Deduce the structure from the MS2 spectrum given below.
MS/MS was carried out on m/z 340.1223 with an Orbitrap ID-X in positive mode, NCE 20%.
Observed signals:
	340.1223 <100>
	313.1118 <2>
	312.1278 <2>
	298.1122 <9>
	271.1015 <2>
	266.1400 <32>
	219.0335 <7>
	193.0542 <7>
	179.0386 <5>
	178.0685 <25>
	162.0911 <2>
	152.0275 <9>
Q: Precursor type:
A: [M+H]+
Q: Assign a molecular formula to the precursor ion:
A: C17H18N5OS+
Q: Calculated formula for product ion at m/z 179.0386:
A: C7H7N4S+
Q: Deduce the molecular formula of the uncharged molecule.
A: C17H17N5OS
Q: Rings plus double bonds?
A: 12
Q: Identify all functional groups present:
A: amide, thioether, benzene ring, pyrimidine
Q: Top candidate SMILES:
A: Cc1ccc(C)c(NC(=O)CSc2ncnc3nc(C)ncc23)c1
